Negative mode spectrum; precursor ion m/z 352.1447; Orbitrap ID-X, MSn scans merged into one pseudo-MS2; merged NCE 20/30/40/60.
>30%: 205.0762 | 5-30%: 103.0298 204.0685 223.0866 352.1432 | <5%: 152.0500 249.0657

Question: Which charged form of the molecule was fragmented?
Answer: [M-H]-
Question: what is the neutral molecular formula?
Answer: C23H19N3O
Question: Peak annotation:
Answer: 205.0762 C14H9N2-; 204.0685 C14H8N2-
Question: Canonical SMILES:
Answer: O=C(NCCc1ccccc1)c1cc(-c2cccnc2)nc2ccccc12
